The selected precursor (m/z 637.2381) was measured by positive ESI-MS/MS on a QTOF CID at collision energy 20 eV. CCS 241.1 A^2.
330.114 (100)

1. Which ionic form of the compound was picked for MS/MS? [2M+Na]+
2. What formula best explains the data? C16H21NO3S
3. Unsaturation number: 7
